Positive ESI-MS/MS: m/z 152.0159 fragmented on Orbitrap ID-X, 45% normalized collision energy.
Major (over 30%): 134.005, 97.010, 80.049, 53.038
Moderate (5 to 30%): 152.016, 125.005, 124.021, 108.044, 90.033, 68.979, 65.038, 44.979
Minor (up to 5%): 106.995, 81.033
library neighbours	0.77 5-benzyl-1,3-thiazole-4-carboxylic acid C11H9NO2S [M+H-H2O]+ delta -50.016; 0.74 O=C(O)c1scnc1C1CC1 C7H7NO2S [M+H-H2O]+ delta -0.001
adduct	[M+H-H2O]+
neutral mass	169.0197
formula	C7H7NO2S
precursor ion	C7H6NOS+
fragments	134.005 C7H4NS+; 124.021 C6H6NS+; 68.979 C3HS+
smiles	O=C(O)c1ncsc1C1CC1
name	5-cyclopropyl-1,3-thiazole-4-carboxylic acid
